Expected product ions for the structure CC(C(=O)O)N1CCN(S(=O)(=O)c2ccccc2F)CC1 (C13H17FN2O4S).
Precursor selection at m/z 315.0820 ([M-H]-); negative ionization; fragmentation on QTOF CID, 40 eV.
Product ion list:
79.959:37[O3S-] 95.029:54 114.057:28[C5H8NO2-] 116.049:5 140.998:36 141.002:100[C6H5O2S-] 147.022:49 158.991:81
CCS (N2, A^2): 173.2
